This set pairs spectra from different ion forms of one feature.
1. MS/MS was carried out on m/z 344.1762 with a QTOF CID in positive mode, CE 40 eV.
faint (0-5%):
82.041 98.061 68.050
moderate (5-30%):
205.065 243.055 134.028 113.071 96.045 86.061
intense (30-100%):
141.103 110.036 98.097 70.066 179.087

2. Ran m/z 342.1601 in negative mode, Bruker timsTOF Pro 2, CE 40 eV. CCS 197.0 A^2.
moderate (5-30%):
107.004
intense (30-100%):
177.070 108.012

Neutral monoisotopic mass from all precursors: 343.1689 from 344.1762 as [M+H]+; 343.1674 from 342.1601 as [M-H]-.
Neutral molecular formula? C14H25N5O3S. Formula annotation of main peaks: from the [M-H]- precursor, 177.070 C6H13N2O2S-; 108.012 C2H6NO2S-. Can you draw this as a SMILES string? CCNS(=O)(=O)C1CCN(C(=O)Nc2cnn(C(C)(C)C)c2)C1.
